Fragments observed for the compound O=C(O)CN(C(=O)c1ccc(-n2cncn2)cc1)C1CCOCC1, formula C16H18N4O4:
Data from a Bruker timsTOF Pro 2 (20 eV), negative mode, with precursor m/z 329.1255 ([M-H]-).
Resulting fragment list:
# +++ (>30%)
144.0570 [C8H6N3-] 285.1372 [C15H17N4O2-] 329.1261 [C16H17N4O4-]
# ++ (5-30%)
200.0702 201.0782 [C10H9N4O-] 237.1153 [C14H13N4-] 256.1095 [C14H14N3O2-] 257.1411 [C14H17N4O-] 283.1215 [C15H15N4O2-]
# + (<5%)
117.0466 227.1301 [C13H15N4-] 255.1238
Collision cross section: 183.9
